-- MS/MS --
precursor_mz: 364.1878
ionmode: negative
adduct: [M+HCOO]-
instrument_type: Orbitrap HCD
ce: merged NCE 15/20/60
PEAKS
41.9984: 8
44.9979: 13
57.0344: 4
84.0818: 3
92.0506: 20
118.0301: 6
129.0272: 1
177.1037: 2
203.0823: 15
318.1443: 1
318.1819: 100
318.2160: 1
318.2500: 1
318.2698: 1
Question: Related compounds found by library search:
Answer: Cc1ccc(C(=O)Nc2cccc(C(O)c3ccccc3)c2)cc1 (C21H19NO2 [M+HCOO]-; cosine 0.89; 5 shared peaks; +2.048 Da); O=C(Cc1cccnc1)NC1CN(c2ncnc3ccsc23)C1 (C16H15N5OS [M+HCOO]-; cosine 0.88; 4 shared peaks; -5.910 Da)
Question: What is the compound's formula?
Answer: C17H25N3O3
Question: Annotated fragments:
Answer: 318.1819 C17H24N3O3-; 203.0823 C11H11N2O2-; 118.0301 C7H4NO-; 92.0506 C6H6N-; 84.0818 C5H10N-; 57.0344 C3H5O-; 41.9984 CNO-
Question: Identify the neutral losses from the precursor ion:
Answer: CH2O2 (formic acid from the adduct) to 318.1819
Question: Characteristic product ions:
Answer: 41.9984 = cyanate
Question: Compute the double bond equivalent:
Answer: 7
Question: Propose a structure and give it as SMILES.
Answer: CCCNC(=O)c1cccc(NC(=O)N2CCOCC(C)C2)c1
